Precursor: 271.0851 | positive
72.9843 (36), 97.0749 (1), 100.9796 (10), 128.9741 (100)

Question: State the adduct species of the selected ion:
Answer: [M+H]+
Question: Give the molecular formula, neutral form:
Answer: C12H15ClN2O3
Question: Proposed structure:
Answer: C1(CC(N)=O)CCN(C(=O)c2ccc(Cl)o2)CC1
Question: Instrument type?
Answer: Bruker timsTOF Pro 2
Question: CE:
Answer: 60 eV
Question: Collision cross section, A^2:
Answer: 157.4
